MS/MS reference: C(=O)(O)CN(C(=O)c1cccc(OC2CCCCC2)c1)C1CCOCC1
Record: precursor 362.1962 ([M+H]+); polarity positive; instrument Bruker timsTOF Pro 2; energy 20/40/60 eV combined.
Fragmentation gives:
```
65.0387 : 0.034 [C5H5+]
93.0335 : 0.323 [C6H5O+]
114.0918 : 0.025 [C6H12NO+]
121.0289 : 0.766 [C7H5O2+]
203.1076 : 1.000 [C13H15O2+]
362.1965 : 0.045 [C20H28NO5+]
```
Ion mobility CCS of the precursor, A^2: 193.1
